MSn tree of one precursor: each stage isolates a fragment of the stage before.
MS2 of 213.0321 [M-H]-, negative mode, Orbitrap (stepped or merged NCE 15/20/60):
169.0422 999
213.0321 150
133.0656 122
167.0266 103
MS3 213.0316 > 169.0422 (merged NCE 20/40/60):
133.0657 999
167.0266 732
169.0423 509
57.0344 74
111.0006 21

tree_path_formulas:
C10H10ClO3- -(CO2)-> C9H10ClO-
Best-fit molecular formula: C10H11ClO3. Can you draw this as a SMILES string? c1ccc(Cl)cc1C(O)(CC)C(=O)O.
